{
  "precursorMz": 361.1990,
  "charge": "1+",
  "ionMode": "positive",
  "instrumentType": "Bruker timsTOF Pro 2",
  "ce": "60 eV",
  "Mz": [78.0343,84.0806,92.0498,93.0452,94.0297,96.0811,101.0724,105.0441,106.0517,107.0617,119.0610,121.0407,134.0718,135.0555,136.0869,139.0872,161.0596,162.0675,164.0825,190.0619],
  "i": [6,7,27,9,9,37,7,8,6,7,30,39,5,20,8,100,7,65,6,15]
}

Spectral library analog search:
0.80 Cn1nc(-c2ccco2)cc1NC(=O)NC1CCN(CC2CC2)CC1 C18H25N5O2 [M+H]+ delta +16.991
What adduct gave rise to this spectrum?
[M+H]+
Elemental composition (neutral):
C17H24N6O3
Structure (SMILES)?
CNC(=O)CN1CCC(NC(=O)Nc2cc(-c3ccco3)nn2C)CC1
Proposed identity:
2-[4-({[3-(furan-2-yl)-1-methyl-1H-pyrazol-5-yl]carbamoyl}amino)piperidin-1-yl]-N-methylacetamide
